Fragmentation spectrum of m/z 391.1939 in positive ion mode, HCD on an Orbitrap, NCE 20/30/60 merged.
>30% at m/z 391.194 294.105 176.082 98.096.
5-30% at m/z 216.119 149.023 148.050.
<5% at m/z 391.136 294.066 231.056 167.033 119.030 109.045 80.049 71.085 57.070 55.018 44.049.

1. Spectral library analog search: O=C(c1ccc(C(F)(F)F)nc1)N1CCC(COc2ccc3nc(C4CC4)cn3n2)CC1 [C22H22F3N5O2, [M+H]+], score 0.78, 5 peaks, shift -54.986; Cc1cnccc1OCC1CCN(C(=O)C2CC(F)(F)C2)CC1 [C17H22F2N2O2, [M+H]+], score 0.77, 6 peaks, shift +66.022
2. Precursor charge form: [M+H]+
3. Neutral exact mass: 390.1867
4. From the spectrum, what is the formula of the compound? C20H24F2N4O2
5. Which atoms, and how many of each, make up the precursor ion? C20H25F2N4O2+
6. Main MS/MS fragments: 216.119 C11H16F2NO+, 176.082 C9H10N3O+, 98.096 C6H12N+
7. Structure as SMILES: O=C(C1CC(F)(F)C1)N1CCC(COc2ccc3nc(C4CC4)cn3n2)CC1
